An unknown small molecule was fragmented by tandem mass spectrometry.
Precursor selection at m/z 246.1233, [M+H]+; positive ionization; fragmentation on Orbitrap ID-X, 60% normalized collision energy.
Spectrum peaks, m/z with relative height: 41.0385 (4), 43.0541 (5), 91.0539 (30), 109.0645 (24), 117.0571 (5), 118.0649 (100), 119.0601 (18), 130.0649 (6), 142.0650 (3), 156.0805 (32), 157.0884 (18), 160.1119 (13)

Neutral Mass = 245.1164
Precursor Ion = C13H16N3O2+
Fragments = 91.0539 C7H7+, 43.0541 C3H7+, 41.0385 C3H5+
Formula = C13H15N3O2
Rdbe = 8
Groups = carboxylic acid, benzene ring
Smiles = Cc1ccc(-n2nnc(C(=O)O)c2C(C)C)cc1
Name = 1-(4-methylphenyl)-5-(propan-2-yl)-1H-1,2,3-triazole-4-carboxylic acid
